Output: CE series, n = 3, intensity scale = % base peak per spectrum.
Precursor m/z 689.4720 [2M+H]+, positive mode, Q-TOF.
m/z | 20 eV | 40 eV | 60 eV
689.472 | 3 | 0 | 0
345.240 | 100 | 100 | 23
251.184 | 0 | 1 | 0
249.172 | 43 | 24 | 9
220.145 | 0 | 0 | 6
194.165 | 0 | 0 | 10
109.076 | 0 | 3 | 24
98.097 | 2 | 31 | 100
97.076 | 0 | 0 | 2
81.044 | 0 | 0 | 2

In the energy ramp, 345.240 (C18H29N6O+) starts as the base peak and 98.097 (C6H12N+) ends as it.
Fragment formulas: 345.240 C18H29N6O+; 249.172 C13H21N4O+; 194.165 C11H20N3+; 109.076 C6H9N2+; 98.097 C6H12N+
Write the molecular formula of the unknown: C18H28N6O
Which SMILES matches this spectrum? CCn1cc(CNC(=O)N2CCCCCC2c2c(C)n[nH]c2C)cn1
